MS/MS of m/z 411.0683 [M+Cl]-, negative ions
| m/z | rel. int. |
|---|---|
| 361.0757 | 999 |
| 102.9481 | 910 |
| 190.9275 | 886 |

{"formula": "C19H18ClFN2O3", "fragments": "361.0757 C18H15ClFN2O3-", "smiles": "N1(c2ccc(F)cc2)CC(CNC(=O)c2cc(Cl)ccc2OC)CC1=O", "instrument": "Orbitrap ID-X", "collision_energy": "NCE 15/20/60 merged"}
